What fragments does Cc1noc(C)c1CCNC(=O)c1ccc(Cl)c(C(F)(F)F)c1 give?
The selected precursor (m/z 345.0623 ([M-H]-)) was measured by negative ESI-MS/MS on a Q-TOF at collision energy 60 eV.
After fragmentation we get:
mz,intensity,formula
178.987,100,C7H3ClF3-
143.011,74,C7H2F3-
92.998,25,
92.050,18,C6H6N-
110.063,14,
164.030,6,
68.995,5,CF3-
110.061,4,C6H8NO-
